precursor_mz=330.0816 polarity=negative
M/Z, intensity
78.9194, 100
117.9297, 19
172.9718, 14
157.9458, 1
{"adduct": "[M-H]-", "formula": "C13H22BrN3O2", "diagnostic_ions": "78.9194 = bromide", "smiles": "CCc1n[nH]c(C(=O)NC(C(C)C)C(C)(C)O)c1Br", "instrument": "Bruker timsTOF Pro 2", "collision_energy": "60 eV", "ccs": "173.2"}
